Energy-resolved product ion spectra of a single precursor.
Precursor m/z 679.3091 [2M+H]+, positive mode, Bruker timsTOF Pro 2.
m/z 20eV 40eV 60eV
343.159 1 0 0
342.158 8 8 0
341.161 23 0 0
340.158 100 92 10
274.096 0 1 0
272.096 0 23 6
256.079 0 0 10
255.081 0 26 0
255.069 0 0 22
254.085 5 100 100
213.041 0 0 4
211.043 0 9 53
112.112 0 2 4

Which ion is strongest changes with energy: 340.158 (C17H26NO4S+) at the low end, 254.085 (C12H16NO3S+) at the high end.
Fragments	340.158 C17H26NO4S+, 272.096 C12H18NO4S+, 255.069 C12H15O4S+, 254.085 C12H16NO3S+, 211.043 C10H11O3S+
Formula	C17H25NO4S
Smiles	C1OCCN(C(=O)c2ccc(CC)c(S(C)(=O)=O)c2)C1(C)CC
